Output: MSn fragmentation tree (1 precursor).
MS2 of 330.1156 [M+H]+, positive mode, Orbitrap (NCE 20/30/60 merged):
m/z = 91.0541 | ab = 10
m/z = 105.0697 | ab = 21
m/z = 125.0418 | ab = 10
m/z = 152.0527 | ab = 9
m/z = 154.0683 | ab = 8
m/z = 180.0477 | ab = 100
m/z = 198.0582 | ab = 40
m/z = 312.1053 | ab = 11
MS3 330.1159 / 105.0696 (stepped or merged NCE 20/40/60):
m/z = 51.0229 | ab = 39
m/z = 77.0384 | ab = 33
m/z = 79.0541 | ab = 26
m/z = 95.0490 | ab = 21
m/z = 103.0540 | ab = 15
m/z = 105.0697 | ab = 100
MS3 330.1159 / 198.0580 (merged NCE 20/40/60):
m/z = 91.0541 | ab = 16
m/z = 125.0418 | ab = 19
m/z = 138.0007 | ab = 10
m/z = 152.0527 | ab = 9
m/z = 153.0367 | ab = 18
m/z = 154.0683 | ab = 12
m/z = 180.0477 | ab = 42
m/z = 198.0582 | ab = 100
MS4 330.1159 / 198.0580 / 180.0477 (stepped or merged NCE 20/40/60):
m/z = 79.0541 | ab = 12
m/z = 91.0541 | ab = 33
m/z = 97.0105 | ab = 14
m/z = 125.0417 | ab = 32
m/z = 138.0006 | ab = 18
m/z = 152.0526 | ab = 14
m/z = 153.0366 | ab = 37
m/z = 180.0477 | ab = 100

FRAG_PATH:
C18H20NO3S+, minus C10H11NO3S gives C8H9+
C18H20NO3S+, minus C9H8O gives C9H12NO2S+, minus H2O gives C9H10NOS+
Identify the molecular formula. C18H19NO3S. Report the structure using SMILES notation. O=C(CCc1ccccc1)Nc1sc2c(c1C(=O)O)CCCC2.
